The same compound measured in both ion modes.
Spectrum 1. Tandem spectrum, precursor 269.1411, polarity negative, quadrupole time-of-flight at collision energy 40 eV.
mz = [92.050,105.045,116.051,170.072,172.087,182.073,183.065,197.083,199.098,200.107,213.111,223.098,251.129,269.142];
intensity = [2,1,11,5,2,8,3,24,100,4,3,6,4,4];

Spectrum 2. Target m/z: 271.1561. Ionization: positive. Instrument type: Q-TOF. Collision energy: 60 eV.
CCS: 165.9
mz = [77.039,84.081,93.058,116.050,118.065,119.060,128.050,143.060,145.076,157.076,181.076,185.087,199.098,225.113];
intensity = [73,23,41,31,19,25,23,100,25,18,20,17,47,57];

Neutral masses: 270.1484 from 269.1411 as [M-H]-; 270.1488 from 271.1561 as [M+H]+.
Question: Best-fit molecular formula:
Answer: C15H18N4O
Question: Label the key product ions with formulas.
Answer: from the [M-H]- precursor, 223.098 C13H11N4-, 199.098 C11H11N4-, 197.083 C11H9N4-, 182.073 C11H8N3-, 170.072 C10H8N3-
Question: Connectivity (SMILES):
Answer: OC1CCCN(c2cc(Nc3ccccc3)ncn2)C1
